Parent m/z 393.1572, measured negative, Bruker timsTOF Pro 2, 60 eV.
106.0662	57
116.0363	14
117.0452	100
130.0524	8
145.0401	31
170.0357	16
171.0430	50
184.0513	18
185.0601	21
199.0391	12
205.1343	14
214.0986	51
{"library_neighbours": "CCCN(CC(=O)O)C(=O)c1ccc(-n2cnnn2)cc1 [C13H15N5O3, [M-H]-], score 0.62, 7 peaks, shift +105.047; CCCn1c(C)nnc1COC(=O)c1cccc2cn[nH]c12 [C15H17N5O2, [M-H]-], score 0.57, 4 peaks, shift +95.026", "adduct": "[M-H]-", "formula": "C21H22N4O4", "fragments": "214.0986 C12H12N3O-; 205.1343 C12H17N2O-; 184.0513 C10H6N3O-; 170.0357 C9H4N3O-; 145.0401 C8H5N2O-; 117.0452 C7H5N2-; 106.0662 C7H8N-", "smiles": "CCCN(CC(=O)Nc1ccccc1C)C(=O)c1ccc2[nH]nc(C(=O)O)c2c1", "name": "5-({[(2-methylphenyl)carbamoyl]methyl}(propyl)carbamoyl)-1H-indazole-3-carboxylic acid"}
